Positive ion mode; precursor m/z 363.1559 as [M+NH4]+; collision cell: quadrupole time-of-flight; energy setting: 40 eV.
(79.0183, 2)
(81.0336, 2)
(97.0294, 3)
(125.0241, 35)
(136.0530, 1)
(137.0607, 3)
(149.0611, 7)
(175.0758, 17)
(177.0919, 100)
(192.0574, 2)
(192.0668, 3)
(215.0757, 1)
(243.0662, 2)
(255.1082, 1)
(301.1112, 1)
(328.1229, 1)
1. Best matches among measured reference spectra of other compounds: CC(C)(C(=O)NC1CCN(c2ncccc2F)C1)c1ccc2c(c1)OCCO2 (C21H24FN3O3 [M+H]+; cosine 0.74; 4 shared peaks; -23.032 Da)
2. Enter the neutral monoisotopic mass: 345.1212
3. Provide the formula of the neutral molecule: C18H19NO6
4. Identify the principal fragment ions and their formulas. 177.0919 C11H13O2+, 175.0758 C11H11O2+, 149.0611 C9H9O2+, 125.0241 C6H5O3+, 97.0294 C5H5O2+
5. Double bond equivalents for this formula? 10
6. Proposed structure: c1(C(=O)O)ccc(CNC(=O)C(C)(C)c2ccc3c(c2)OCCO3)o1
